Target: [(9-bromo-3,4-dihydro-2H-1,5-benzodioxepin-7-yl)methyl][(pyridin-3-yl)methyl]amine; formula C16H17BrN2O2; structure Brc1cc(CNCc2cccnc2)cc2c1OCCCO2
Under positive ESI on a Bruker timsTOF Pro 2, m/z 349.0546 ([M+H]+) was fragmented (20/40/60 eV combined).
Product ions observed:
77.0391 4 C6H5+
78.0467 8
80.0497 5 C5H6N+
93.0576 16 C6H7N+
94.0654 100 C6H8N+
116.0624 4 C9H8+
133.0651 7 C9H9O+
134.0730 11 C9H10O+
150.0685 5 C9H10O2+
154.9496 4 C6H4Br+
162.0672 4 C10H10O2+
200.9555 8 C7H6BrO2+
212.9551 27 C8H6BrO2+
240.9862 84 C10H10BrO2+
255.9973 44 C10H11BrNO2+
349.0545 31 C16H18BrN2O2+
CCS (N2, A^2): 175.2
